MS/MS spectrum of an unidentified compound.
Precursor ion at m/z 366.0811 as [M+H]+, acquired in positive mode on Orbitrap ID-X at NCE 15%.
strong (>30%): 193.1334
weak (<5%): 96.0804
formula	C16H20BrN3O2
smiles	Brc1cnccc1OC1CCN(C2CCN(C3CC3)C2=O)C1
